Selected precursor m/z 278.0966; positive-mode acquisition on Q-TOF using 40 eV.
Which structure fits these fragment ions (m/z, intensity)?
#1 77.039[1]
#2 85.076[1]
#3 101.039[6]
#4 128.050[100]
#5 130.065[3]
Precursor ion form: [M+H]+
Which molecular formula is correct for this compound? C13H15N3O2S
Assign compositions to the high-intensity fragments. 130.065 C9H8N+; 128.050 C9H6N+
Note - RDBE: 8
Identify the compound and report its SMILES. NC1CCN(S(=O)(=O)c2cccc3ncccc23)C1
